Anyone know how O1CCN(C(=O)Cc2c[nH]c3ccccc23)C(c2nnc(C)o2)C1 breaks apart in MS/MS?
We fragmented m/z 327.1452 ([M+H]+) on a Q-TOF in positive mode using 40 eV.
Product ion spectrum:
strong (>30%): 130.0661 [C9H8N+]
medium (5-30%): 85.0402 [C3H5N2O+] 86.0604 [C4H8NO+]
